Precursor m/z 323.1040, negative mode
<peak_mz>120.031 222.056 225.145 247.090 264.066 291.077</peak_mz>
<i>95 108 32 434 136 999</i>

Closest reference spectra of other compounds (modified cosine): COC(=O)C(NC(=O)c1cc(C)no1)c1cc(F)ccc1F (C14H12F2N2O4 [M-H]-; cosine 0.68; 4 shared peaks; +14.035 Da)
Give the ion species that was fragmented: [M-H]-
Neutral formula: C18H16N2O4
For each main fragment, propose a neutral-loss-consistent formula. 291.077 C17H11N2O3-; 264.066 C16H10NO3-; 247.090 C16H11N2O-
Functional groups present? ester; amide; methoxy; benzene ring
SMILES: COC(=O)C(NC(=O)c1cc(C)no1)c1ccc2ccccc2c1
MS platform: Bruker timsTOF Pro 2
Which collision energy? 20 eV
Collision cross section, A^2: 184.4
